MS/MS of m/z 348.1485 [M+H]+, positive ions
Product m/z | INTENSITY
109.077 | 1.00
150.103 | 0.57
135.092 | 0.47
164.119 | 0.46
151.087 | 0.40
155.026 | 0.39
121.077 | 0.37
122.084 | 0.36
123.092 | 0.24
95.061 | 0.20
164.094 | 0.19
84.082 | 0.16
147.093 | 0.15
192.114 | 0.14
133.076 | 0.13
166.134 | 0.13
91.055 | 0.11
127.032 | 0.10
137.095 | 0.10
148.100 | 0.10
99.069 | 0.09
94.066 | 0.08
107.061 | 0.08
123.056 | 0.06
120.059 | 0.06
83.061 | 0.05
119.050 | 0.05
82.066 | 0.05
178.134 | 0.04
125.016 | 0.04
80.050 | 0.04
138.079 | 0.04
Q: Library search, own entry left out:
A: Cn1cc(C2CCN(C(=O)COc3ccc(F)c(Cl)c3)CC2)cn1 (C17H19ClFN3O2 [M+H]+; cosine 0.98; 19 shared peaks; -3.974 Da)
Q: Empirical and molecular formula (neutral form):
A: C18H22ClN3O2
Q: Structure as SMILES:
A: Cc1ccc(Cl)c(OCC(=O)N2CCC(c3cnn(C)c3)CC2)c1
Q: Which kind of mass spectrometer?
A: Bruker timsTOF Pro 2
Q: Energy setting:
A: 40 eV
Q: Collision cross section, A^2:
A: 188.4
